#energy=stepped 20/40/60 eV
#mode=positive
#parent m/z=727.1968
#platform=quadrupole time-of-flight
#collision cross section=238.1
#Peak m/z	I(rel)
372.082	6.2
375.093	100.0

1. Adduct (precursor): [2M+Na]+
2. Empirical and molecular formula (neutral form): C17H15F3N2O3
